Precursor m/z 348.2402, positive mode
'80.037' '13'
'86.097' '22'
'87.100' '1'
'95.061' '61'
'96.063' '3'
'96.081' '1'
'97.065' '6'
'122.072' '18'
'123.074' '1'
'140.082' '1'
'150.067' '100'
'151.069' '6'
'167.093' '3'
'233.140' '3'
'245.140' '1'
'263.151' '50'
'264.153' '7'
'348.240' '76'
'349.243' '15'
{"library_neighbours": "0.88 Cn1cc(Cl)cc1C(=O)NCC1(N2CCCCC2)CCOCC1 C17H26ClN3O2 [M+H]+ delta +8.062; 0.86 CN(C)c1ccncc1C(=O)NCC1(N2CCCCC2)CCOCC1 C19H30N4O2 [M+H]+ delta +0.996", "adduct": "[M+H]+", "formula": "C18H29N5O2", "precursor_ion": "C18H30N5O2+", "fragments": "263.151 C13H19N4O2+; 167.093 C7H11N4O+; 150.067 C7H8N3O+; 122.072 C6H8N3+; 97.065 C6H9O+; 86.097 C5H12N+; 80.037 C4H4N2+", "groups": "amide, tertiary amine, piperidine", "smiles": "c1(C(=O)NCC2(N3CCCCC3)CCOCC2)cnc(N(C)C)cn1", "instrument": "Bruker timsTOF Pro 2", "collision_energy": "stepped 20/40/60 eV", "ccs": "187.3"}
